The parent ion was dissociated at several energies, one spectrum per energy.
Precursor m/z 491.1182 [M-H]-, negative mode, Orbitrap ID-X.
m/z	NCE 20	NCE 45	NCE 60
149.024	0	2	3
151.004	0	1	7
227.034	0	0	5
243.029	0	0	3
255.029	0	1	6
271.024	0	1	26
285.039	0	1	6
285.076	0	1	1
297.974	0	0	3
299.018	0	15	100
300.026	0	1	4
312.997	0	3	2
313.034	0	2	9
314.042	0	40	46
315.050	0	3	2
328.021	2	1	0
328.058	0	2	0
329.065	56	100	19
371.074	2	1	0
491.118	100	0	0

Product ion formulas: 329.065 C17H13O7-, 314.042 C16H10O7-, 271.024 C14H7O6-
Determine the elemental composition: C23H24O12
Classification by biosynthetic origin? Shikimates and Phenylpropanoids / Flavonoids
State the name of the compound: Tricin 5-glucoside
Candidate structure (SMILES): COc1cc(-c2cc(=O)c3c(OC4OC(CO)C(O)C(O)C4O)cc(O)cc3o2)cc(OC)c1O
Reported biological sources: Oryza sativa, Vellozia lilacina, Vellozia glabra and 5 more
